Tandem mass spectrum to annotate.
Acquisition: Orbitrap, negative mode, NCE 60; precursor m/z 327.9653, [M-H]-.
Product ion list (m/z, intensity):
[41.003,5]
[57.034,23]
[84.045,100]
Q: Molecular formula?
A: C12H12BrNO3S
Q: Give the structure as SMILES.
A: CC(=O)N1C(C(=O)O)CSC1c1cccc(Br)c1
